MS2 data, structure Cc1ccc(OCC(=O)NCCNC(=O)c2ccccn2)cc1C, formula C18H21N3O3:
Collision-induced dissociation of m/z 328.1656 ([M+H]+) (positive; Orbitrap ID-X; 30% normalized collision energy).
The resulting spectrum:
m/z: 123.0553 | I: 5 [C6H7N2O+]; m/z: 124.0393 | I: 4; m/z: 135.0804 | I: 10 [C9H11O+]; m/z: 148.0869 | I: 26 [C8H10N3+]; m/z: 149.0709 | I: 100 [C8H9N2O+]; m/z: 160.0870 | I: 12 [C9H10N3+]; m/z: 178.0978 | I: 7 [C9H12N3O+]; m/z: 188.0820 | I: 7 [C10H10N3O+]; m/z: 205.1338 | I: 9 [C12H17N2O+]; m/z: 206.1178 | I: 55 [C12H16NO2+]; m/z: 310.1555 | I: 12 [C18H20N3O2+]; m/z: 328.1660 | I: 7 [C18H22N3O3+]
